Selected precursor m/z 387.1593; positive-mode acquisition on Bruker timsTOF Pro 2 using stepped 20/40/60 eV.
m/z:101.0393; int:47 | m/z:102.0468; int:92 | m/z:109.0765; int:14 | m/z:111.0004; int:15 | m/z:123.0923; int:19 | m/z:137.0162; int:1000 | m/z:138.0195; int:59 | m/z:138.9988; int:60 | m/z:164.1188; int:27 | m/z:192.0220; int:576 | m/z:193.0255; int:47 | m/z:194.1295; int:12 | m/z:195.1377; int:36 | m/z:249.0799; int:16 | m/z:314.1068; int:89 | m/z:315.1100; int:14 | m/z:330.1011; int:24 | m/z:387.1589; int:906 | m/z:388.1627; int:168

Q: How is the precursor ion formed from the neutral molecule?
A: [M+H]+
Q: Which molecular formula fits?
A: C20H23ClN4O2
Q: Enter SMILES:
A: Cc1nn(Cc2ncc(-c3ccc(Cl)cc3)o2)c(C)c1C1COCCN1C
